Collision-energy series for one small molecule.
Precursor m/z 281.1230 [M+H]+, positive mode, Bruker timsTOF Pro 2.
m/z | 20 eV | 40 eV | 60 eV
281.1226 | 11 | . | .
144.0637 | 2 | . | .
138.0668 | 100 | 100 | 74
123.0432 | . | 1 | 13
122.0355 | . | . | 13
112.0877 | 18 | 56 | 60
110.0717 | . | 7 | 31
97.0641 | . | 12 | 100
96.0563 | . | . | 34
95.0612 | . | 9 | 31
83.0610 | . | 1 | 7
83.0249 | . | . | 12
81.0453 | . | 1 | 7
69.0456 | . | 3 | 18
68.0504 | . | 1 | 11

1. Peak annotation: 112.0877 C5H10N3+, 110.0717 C5H8N3+, 69.0456 C3H5N2+
2. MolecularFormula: C10H15F3N4O2
3. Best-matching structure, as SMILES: FC(F)(F)C(O)CCNC(=O)Nc1cc(C)nn1C
